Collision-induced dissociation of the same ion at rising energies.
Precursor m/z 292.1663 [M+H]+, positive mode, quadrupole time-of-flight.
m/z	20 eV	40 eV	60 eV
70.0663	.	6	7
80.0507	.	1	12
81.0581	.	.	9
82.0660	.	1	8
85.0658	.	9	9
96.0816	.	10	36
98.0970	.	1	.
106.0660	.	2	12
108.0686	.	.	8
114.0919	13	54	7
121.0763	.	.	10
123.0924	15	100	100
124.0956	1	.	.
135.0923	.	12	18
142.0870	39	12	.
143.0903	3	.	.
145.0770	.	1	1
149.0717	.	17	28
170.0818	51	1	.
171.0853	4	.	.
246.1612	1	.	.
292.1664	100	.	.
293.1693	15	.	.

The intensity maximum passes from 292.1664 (C15H22N3O3+) at low energy to 123.0924 (C7H11N2+) at high energy.
Q: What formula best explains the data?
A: C15H21N3O3
Q: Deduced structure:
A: C1CCCN(CC(=O)Nc2ccc(C)nc2C)C(=O)C1O
